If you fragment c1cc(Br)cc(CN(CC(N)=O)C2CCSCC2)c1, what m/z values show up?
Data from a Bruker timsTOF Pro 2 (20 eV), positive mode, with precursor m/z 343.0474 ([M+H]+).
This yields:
99.026(7%); 101.043(25%); 168.966(37%); 197.992(24%); 243.014(26%); 255.014(10%); 298.027(31%); 343.048(100%)
Collision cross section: 172.3
